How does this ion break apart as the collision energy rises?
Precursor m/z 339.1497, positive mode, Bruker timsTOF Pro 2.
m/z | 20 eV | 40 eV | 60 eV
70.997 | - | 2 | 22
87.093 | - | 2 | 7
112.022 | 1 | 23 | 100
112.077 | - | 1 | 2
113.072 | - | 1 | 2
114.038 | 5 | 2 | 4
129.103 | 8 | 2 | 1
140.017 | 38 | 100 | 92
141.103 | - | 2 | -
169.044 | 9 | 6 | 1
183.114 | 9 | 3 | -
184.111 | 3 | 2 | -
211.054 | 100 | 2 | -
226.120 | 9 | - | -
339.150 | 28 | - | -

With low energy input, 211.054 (C9H11N2O2S+) is the prominent product ion; with high energy input, 112.022 (C5H6NS+) is.
{"adduct": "[M+H]+", "fragments": "211.054 C9H11N2O2S+; 140.017 C6H6NOS+; 112.022 C5H6NS+", "formula": "C15H22N4O3S", "smiles": "CC(=O)N1CCN(C(=O)CCNC(=O)c2sc(C)nc2C)CC1", "name": "N-[3-(4-acetylpiperazin-1-yl)-3-oxopropyl]-2,4-dimethyl-1,3-thiazole-5-carboxamide"}
